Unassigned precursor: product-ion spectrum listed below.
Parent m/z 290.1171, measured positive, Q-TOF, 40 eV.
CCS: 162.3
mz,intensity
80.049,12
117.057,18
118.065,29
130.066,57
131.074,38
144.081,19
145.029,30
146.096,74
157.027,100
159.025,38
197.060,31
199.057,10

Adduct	[M+H]+
Formula	C14H16ClN5
Name	5-chloro-6-{3-[(pyridin-4-yl)methyl]pyrrolidin-1-yl}pyrimidin-4-amine
Smiles	Nc1ncnc(N2CCC(Cc3ccncc3)C2)c1Cl
